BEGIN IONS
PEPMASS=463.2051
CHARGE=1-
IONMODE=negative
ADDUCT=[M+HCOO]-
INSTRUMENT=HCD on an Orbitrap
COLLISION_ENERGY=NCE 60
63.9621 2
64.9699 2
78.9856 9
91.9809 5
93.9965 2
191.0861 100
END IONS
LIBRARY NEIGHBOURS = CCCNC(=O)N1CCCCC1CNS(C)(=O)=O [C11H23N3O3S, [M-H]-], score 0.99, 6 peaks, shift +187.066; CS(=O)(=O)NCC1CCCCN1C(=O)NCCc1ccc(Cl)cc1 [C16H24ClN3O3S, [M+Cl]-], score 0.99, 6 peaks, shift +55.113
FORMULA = C18H34N4O3S2
FRAGMENTS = 191.0861 C7H15N2O2S-, 91.9809 CH2NO2S-, 78.9856 CH3O2S-
SMILES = CS(=O)(=O)NCC1CCCCN1C(=O)NCC1(N2CCSCC2)CCCC1
